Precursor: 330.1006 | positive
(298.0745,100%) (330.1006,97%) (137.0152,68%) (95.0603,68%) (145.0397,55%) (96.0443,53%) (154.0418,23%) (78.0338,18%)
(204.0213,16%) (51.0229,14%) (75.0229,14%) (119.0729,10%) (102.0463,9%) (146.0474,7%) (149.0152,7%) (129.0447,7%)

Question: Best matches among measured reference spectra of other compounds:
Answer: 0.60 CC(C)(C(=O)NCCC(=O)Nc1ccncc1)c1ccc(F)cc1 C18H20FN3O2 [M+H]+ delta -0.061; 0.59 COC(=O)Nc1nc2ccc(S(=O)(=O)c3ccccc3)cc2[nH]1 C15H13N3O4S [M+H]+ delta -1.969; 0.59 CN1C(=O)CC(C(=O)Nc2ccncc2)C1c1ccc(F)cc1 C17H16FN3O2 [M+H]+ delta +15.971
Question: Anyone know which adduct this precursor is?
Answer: [M+H]+
Question: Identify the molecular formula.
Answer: C17H16ClN3O2
Question: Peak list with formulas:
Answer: 298.0745 C16H13ClN3O+; 154.0418 C8H9ClN+; 145.0397 C8H5N2O+; 137.0152 C8H6Cl+; 75.0229 C6H3+
Question: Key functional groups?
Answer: methoxy; benzene ring; pyridine; pyrimidine; aryl chloride
Question: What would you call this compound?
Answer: 2-{[2-(2-chlorophenyl)-2-methoxyethyl]amino}-4H-pyrido[1,2-a]pyrimidin-4-one
Question: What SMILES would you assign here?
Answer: c1(C(CNc2cc(=O)n3ccccc3n2)OC)ccccc1Cl
Question: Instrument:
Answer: Orbitrap ID-X, MSn scans merged into one pseudo-MS2
Question: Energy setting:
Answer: merged NCE 20/30/40/45/60
